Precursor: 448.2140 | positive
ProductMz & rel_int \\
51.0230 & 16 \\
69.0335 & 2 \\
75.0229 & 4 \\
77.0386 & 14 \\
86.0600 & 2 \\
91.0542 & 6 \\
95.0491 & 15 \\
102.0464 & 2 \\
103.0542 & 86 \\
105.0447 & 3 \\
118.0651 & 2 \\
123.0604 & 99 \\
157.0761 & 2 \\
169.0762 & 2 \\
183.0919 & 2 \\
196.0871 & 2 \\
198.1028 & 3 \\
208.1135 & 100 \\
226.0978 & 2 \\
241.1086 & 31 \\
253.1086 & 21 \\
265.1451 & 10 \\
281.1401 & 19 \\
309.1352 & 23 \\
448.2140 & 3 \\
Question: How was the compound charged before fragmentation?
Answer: [M+H]+
Question: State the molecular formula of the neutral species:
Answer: C25H26FN5O2
Question: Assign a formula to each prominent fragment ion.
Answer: 309.1352 C17H17N4O2+, 241.1086 C13H13N4O+, 208.1135 C12H15FNO+, 123.0604 C8H8F+, 103.0542 C8H7+
Question: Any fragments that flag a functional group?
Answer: 91.0542 = benzyl/tropylium; 77.0386 = phenyl
Question: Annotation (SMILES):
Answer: c12cn(-c3ccc(C)cc3)nc1c(=O)n(CCCC(=O)NCCc1ccc(F)cc1)nc2C
Question: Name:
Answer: K-Ras-PDEdelta-IN-1
Question: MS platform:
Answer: Orbitrap ID-X, MSn scans merged into one pseudo-MS2
Question: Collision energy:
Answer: NCE 20/30/40/60 merged
